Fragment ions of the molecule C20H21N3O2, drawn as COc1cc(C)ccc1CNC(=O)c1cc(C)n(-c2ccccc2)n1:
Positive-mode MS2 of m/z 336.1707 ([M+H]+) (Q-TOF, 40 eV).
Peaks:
185.0717 357 C11H9N2O+
135.0811 769 C9H11O+
107.0864 64 C8H11+
105.0707 999 C8H9+
103.0553 66 C8H7+
79.0553 78 C6H7+
77.0396 56 C6H5+
Ion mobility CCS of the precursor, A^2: 273.1
